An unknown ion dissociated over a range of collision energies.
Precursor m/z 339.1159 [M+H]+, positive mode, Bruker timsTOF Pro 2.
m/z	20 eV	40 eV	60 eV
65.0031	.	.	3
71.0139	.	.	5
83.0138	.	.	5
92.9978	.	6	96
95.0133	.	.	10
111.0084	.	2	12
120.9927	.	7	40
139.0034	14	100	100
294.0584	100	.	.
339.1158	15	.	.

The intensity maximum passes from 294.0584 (C14H10F2NO4+) at low energy to 139.0034 (C6H3O4+) at high energy.
Formula	C16H16F2N2O4
Smiles	CN(C)C(CNC(=O)c1cc(C(=O)O)co1)c1c(F)cccc1F
